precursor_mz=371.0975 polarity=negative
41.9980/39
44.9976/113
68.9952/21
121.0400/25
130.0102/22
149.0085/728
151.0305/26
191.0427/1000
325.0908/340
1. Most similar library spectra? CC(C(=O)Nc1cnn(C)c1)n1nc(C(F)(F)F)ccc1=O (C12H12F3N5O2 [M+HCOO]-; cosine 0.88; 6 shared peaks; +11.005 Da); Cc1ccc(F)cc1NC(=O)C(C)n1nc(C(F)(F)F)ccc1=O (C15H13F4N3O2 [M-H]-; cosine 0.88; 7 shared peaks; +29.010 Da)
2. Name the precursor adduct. [M+HCOO]-
3. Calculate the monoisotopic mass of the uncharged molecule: 326.0991
4. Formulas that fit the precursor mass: C9H19N4O7P (+0.5 ppm), C14H13F3N4O2 (+0.7 ppm), C11H15ClN8O2 (-4.1 ppm), C12H18F3N2O3P (-4.3 ppm); 33 CHNOPSFCl formulas within 5 ppm
5. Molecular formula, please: C14H13F3N4O2
6. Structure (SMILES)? CC(C(=O)NCc1ccncc1)n1nc(C(F)(F)F)ccc1=O
7. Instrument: Orbitrap ID-X
8. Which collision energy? stepped or merged NCE 15/20/60
